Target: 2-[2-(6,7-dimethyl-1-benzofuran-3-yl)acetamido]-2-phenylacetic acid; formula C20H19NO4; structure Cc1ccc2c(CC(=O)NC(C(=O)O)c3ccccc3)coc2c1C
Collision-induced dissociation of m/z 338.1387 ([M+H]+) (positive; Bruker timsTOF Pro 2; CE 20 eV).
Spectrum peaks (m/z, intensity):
strong (>30%): 106.0660 [C7H8N+] 135.0449 [C8H7O2+] 152.0716 [C8H10NO2+] 159.0811 [C11H11O+] 292.1333 [C19H18NO2+]
weak (<5%): 79.0538 [C6H7+] 187.0758 [C12H11O2+] 190.0891 203.0928 204.1030 [C12H14NO2+] 247.1119 338.1389 [C20H20NO4+]
